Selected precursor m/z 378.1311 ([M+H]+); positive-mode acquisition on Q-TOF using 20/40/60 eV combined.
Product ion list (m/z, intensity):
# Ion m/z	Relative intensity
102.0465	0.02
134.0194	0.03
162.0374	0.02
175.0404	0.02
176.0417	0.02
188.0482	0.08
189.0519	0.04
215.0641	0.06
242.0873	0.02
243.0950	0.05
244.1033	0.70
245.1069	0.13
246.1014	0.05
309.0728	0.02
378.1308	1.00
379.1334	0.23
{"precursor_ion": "C18H24N3O2S2+", "fragments": "244.1033 C14H16N2S+, 243.0950 C14H15N2S+, 215.0641 C12H11N2S+", "formula": "C18H23N3O2S2", "groups": "sulfonamide; benzene ring; piperidine; pyrrolidine; thiazole", "name": "1-{4-[4-(pyrrolidine-1-sulfonyl)phenyl]-1,3-thiazol-2-yl}piperidine", "smiles": "O=S(=O)(c1ccc(-c2csc(N3CCCCC3)n2)cc1)N1CCCC1"}
